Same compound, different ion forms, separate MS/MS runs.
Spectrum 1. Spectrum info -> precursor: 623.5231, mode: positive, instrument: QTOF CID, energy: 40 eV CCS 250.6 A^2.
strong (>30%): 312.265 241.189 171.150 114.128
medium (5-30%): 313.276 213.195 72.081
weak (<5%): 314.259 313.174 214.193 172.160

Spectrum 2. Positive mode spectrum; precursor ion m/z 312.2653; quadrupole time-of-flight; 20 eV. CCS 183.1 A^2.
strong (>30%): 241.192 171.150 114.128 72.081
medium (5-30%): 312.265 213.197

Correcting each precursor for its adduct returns 311.2579 from 623.5231 as [2M+H]+; 311.2580 from 312.2653 as [M+H]+.
FORMULA	C17H33N3O2
FRAGMENTS	from the [M+H]+ precursor, 241.192 C13H25N2O2+, 213.197 C12H25N2O+, 171.150 C9H19N2O+, 114.128 C7H16N+, 72.081 C4H10N+
SMILES	CNC(CC(C)(C)C)C(=O)NC(C(=O)N1CCCC1)C(C)C
NAME	4,4-dimethyl-N-[(2S)-3-methyl-1-oxo-1-(pyrrolidin-1-yl)butan-2-yl]-2-(methylamino)pentanamide
